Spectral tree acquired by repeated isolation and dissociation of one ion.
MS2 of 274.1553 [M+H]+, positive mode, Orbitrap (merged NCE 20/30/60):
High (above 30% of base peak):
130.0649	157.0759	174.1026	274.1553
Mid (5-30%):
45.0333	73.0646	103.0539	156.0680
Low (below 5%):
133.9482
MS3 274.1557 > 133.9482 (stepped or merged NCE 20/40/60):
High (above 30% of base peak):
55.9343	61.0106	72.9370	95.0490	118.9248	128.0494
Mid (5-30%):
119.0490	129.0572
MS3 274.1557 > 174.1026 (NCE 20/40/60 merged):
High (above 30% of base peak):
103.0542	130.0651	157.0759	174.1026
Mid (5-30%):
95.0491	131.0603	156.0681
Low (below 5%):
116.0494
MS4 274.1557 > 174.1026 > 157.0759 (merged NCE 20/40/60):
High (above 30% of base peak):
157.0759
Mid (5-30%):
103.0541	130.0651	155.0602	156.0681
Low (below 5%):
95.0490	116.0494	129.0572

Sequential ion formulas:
C15H20N3O2+ -(C5H8O2)-> C10H12N3+ -(H3N)-> C10H9N2+
Question: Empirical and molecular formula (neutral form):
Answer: C15H19N3O2
Question: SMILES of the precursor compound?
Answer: COCC(C)C(=O)NCc1ccccc1-n1ccnc1
